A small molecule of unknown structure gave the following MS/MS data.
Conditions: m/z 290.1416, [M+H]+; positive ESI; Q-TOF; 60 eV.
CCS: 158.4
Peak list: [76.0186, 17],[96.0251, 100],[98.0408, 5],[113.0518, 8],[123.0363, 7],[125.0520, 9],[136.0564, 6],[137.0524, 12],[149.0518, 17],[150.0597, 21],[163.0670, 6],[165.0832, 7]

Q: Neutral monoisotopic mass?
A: 289.1339
Q: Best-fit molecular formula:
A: C14H16FN5O
Q: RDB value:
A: 9
Q: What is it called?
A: N-{1-[1-(3-fluoropyridin-2-yl)pyrrolidin-3-yl]-1H-pyrazol-3-yl}acetamide
Q: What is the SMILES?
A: N1(c2ncccc2F)CCC(n2ccc(NC(C)=O)n2)C1
